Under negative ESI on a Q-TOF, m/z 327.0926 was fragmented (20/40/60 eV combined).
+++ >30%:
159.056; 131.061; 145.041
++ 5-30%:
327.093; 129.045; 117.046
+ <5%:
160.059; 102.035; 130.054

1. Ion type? [M-H]-
2. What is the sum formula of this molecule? C16H16N4O2S
3. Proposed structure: CCc1cnc(CNC(=O)Cn2c(=O)cnc3ccccc32)s1
